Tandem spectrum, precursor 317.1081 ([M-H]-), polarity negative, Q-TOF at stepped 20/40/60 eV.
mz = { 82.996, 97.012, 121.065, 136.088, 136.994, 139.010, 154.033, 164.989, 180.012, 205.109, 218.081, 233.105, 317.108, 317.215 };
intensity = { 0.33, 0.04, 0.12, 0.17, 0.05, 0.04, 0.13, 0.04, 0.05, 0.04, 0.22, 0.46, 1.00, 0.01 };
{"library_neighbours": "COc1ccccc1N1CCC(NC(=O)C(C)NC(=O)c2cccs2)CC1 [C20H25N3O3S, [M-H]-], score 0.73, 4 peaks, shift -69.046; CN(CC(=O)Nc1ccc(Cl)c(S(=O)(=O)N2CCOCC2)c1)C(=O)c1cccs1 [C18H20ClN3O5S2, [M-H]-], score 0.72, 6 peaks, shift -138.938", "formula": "C15H18N4O2S", "fragments": "233.105 C11H13N4O2-, 218.081 C10H10N4O2-, 82.996 C4H3S-", "smiles": "CN(CC(=O)Nc1cc(C2CC2)nn1C)C(=O)c1cccs1"}
